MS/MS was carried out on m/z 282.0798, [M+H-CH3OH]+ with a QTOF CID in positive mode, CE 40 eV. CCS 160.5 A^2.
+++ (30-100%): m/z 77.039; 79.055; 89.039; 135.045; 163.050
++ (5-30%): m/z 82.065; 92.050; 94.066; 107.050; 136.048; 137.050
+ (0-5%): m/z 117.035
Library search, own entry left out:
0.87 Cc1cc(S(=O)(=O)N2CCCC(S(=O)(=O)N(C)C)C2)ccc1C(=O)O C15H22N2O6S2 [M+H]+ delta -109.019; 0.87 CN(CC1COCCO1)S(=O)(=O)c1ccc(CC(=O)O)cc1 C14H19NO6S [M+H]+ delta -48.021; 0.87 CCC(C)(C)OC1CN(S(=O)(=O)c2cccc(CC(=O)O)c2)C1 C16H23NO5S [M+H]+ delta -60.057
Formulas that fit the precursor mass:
C14H19NO5S (+1.1 ppm), C11H20FNO6S (-2.5 ppm), C7H16F5N5OS (-2.7 ppm); 46 CHNOPSFCl formulas within 10 ppm
Give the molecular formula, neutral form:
C14H19NO5S
What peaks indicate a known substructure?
77.039 = phenyl
Structure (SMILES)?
COC1CCN(S(=O)(=O)c2ccc(CC(=O)O)cc2)CC1
